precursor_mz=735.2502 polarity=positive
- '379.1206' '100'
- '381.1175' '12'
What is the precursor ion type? [2M+Na]+. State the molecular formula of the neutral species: C18H20N4O2S. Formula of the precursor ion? C36H40N8NaO4S2+. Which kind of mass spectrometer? Bruker timsTOF Pro 2. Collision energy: 40 eV. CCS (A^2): 273.7.
